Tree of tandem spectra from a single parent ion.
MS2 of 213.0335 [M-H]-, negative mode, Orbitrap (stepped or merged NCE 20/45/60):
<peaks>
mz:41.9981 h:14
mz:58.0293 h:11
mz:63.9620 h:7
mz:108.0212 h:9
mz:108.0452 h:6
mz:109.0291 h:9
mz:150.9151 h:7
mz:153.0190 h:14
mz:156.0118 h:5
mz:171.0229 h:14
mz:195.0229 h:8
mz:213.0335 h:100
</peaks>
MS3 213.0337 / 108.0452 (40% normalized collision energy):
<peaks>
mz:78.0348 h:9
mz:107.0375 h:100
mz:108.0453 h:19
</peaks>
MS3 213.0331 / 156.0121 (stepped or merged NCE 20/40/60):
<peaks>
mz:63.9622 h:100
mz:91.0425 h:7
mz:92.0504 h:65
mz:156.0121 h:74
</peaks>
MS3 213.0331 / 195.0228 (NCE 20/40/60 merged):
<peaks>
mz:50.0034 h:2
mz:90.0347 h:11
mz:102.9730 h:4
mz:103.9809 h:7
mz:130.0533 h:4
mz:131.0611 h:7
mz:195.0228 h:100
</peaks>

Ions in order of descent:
C8H9N2O3S-, minus C2H3NO gives C6H6NO2S-
C8H9N2O3S-, minus H2O gives C8H7N2O2S-
Question: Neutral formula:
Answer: C8H10N2O3S
Question: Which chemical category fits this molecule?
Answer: Benzene and substituted derivatives / Benzenesulfonamides
Question: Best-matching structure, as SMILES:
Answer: CC(=O)NS(=O)(=O)c1ccc(N)cc1
Question: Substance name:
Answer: sulfacetamide
